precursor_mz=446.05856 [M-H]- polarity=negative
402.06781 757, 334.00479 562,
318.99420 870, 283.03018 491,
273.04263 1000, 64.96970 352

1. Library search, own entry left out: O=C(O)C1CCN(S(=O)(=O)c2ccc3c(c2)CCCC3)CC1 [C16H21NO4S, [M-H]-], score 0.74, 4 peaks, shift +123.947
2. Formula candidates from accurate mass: C20H18ClN3O5S (+0.6 ppm), C22H17F3NO2PS (-2.5 ppm), C12H17Cl2F2N7O5 (+4.9 ppm); 171 CHNOPSFCl formulas within 5 ppm
3. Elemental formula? C20H18ClN3O5S
4. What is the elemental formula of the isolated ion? C20H17ClN3O5S-
5. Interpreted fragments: 402.06781 C19H17ClN3O3S-, 334.00479 C14H9ClN3O3S-, 318.99420 C14H8ClN2O3S-, 64.96970 HO2S-
6. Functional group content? carboxylic acid, sulfonamide, benzene ring, piperidine, aryl chloride
7. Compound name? 1-[4-CHLORO-3-(5-PHENYL-1,3,4-OXADIAZOL-2-YL)BENZENESULFONYL]PIPERIDINE-4-CARBOXYLIC ACID
8. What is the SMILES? O=C(O)C1CCN(S(=O)(=O)c2ccc(Cl)c(-c3nnc(-c4ccccc4)o3)c2)CC1
9. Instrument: Orbitrap ID-X
10. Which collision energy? NCE 45
